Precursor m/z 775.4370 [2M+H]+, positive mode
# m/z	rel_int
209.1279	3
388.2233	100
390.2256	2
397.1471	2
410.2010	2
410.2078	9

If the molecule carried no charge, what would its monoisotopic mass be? 387.2158
Composition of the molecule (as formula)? C21H29N3O4
Peak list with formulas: 388.2233 C21H30N3O4+
rdbe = 9
Which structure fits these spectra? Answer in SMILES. CC(Cc1ccc(NC(=O)C2CCCN(C(=O)N3CCCC3)C2)cc1)C(=O)O
MS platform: Bruker timsTOF Pro 2
Which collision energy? 20 eV
Collision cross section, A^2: 274.5
